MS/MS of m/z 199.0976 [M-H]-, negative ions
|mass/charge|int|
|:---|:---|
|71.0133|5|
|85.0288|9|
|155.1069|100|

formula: C10H16O4
fragments: 85.0288 C4H5O2-; 71.0133 C3H3O2-
rdbe: 3
groups: carboxylic acid
smiles: C1(C)(C)C(C(=O)O)CCC1(C)C(=O)O
instrument: Orbitrap ID-X
collision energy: NCE 60
